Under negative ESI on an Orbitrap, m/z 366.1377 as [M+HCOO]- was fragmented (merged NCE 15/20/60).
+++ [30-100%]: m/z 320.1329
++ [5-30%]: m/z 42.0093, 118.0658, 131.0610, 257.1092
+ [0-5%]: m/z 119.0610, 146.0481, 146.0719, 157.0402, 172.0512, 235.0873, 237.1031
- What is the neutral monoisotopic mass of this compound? 321.1401
- Identify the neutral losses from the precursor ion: CH2O2 (formic acid from the adduct) to 320.1329
- What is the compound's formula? C15H17F2N5O
- Does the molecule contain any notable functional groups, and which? amide; benzene ring
- SMILES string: C(=O)(Nc1cccc(Cc2nn[nH]n2)c1)C1CCCC(F)(F)C1
